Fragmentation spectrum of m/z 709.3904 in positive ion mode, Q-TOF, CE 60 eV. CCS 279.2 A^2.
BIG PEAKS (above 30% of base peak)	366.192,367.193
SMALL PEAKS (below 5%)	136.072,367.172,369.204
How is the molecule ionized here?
[2M+Na]+
Q: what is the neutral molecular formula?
C18H25N5O2
